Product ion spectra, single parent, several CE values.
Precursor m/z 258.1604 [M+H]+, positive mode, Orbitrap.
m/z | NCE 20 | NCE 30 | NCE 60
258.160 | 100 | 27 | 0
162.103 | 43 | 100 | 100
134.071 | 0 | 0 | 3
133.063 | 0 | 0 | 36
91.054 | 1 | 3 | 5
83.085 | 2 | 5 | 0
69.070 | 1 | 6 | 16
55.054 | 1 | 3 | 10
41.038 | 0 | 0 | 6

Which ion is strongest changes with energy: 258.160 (C15H20N3O+) at the low end, 162.103 (C9H12N3+) at the high end.
Q: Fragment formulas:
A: 162.103 C9H12N3+, 133.063 C7H7N3+, 69.070 C5H9+, 55.054 C4H7+
Q: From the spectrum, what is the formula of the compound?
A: C15H19N3O
Q: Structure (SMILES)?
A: CC(C(=O)N1c2ccncc2N2CCC1C2)C1CC1
Q: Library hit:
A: 2-cyclopropyl-1-{1,4,8-triazatricyclo[7.2.1.0,2,7]dodeca-2,4,6-trien-8-yl}propan-1-one
